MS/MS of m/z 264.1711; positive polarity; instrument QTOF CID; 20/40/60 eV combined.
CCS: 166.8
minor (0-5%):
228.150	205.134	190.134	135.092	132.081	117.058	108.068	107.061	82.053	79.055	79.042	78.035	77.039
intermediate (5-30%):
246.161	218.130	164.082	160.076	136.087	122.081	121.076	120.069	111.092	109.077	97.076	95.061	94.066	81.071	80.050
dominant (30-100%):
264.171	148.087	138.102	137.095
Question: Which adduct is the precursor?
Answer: [M+H]+
Question: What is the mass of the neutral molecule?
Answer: 263.1634
Question: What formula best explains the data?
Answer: C14H21N3O2
Question: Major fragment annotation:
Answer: 148.087 C8H10N3+; 138.102 C7H12N3+; 95.061 C5H7N2+
Question: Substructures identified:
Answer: amide, alcohol, pyrimidine
Question: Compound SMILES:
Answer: c1(C)nc(C)cc(CNC(=O)C(C)(O)C2CCC2)n1
